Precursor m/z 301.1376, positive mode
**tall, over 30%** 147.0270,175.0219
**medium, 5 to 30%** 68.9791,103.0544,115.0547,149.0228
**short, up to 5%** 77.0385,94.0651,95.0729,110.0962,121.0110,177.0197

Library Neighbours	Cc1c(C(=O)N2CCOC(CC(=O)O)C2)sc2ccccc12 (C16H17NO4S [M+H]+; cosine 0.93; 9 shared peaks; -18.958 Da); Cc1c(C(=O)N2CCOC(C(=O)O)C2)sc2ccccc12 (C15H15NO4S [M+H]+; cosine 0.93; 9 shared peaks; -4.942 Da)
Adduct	[M+H]+
Neutral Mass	300.1296
Formula	C17H20N2OS
Diagnostic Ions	77.0385 = phenyl
Smiles	Cc1c(C(=O)NC2CCN(C3CC3)C2)sc2ccccc12
Instrument	Bruker timsTOF Pro 2
Collision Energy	60 eV
Ccs	172.5
